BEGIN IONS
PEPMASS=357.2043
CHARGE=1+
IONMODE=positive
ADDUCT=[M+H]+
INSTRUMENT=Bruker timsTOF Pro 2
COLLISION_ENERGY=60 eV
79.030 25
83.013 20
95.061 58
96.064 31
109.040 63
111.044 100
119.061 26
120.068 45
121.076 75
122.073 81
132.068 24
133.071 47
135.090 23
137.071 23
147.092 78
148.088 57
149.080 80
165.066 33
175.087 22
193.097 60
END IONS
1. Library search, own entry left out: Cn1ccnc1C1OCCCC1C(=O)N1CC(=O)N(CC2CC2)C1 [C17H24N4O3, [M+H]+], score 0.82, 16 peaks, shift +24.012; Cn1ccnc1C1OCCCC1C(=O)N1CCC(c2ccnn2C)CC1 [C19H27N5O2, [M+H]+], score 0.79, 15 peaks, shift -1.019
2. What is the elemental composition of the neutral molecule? C18H24N6O2
3. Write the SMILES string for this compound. Cn1ccnc1C1OCCCC1C(=O)N1CCN(c2ncccn2)CC1
